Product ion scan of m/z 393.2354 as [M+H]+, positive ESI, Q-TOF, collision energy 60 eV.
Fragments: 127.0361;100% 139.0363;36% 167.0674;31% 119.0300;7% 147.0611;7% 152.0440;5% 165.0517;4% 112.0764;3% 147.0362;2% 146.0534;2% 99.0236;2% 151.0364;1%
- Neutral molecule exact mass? 392.2275
- Composition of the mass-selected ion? C22H31F2N2O2+
- Major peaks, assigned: 167.0674 C10H9F2+; 165.0517 C10H7F2+; 152.0440 C9H6F2+; 139.0363 C8H5F2+; 127.0361 C7H5F2+; 112.0764 C6H10NO+
- Assignment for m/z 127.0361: C7H5F2+
- What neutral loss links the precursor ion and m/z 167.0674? C12H22N2O2
- what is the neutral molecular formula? C22H30F2N2O2
- DBE: 8
- What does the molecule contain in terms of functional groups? amide, benzene ring, piperidine, aryl fluoride
- Annotation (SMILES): CC(C)C(C)NC(=O)C1CCN(C(=O)C2(c3ccc(F)cc3F)CCC2)CC1
